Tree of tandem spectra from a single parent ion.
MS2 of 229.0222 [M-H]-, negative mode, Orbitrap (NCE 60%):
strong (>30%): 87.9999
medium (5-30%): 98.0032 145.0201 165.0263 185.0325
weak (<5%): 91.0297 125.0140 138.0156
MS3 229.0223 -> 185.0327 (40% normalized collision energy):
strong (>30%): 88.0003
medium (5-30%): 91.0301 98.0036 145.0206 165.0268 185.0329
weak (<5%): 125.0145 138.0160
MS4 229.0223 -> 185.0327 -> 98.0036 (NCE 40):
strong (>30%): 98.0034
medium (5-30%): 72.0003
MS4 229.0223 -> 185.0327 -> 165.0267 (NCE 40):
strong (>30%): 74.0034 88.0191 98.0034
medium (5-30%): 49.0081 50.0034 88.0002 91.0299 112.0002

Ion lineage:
C9H4F3N2O2- -(CO2)-> C8H4F3N2- -(CH4F3N)-> C7N-
C9H4F3N2O2- -(CO2)-> C8H4F3N2- -(FH)-> C8H3F2N2-
Question: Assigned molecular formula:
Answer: C9H5F3N2O2
Question: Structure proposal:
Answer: O=C(O)c1ccc2nc(C(F)(F)F)cn2c1
